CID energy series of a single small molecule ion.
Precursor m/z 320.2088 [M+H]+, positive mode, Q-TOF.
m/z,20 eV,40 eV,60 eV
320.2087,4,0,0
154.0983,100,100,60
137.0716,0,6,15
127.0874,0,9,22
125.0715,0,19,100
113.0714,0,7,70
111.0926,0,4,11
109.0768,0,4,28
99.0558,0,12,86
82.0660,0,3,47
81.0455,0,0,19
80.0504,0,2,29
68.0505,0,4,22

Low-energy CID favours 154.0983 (C7H12N3O+), whereas high-energy CID favours 125.0715 (C6H9N2O+).
{"fragments": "154.0983 C7H12N3O+, 137.0716 C7H9N2O+, 127.0874 C6H11N2O+, 125.0715 C6H9N2O+, 113.0714 C5H9N2O+, 111.0926 C6H11N2+, 109.0768 C6H9N2+, 99.0558 C4H7N2O+", "formula": "C16H25N5O2", "smiles": "CCn1cc(C2OCCC2CN2CC(N3CCNC3=O)C2)cn1"}
